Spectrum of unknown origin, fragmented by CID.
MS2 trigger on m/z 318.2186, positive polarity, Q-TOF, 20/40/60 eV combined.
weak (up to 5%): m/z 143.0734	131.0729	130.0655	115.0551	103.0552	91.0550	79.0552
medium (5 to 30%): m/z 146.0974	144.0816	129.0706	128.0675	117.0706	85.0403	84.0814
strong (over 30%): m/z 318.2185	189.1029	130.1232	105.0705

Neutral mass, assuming [M+H]+: 318.2186 - 1.0073 = 317.2113 Da.
The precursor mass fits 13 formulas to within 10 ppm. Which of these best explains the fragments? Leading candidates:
C18H27N3O2 +3.1 ppm, 98%
C8H25F2N9O2 +4.4 ppm, 61%
C11H24FN9O +8.0 ppm, 46%
C23H27N -9.5 ppm, 38%
Fragment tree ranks C18H27N3O2 first (+3.1 ppm, RDBE 7).
Formulas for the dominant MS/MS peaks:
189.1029 C11H13N2O+, loss of C7H15NO
146.0974 C10H12N+, loss of C8H16N2O2
144.0816 C10H10N+, loss of C8H18N2O2
130.1232 C7H16NO+, loss of C11H12N2O
129.0706 C10H9+, loss of C8H19N3O2
117.0706 C9H9+, loss of C9H19N3O2
105.0705 C8H9+, loss of C10H19N3O2
85.0403 C3H5N2O+, loss of C15H23NO
84.0814 C5H10N+, loss of C13H18N2O2; tetrahydropyridinium (piperidine type)
Fragment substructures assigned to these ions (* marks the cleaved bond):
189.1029 *C(=O)NCC1Cc2ccccc2CN1
146.0974 *CC1Cc2ccccc2CN1
144.0816 *CC1Cc2ccccc2CN1
130.1232 *N1CCC(OCC)CC1
Note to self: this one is C(=O)(NCC1Cc2ccccc2CN1)N1CCC(OCC)CC1, C18H27N3O2.
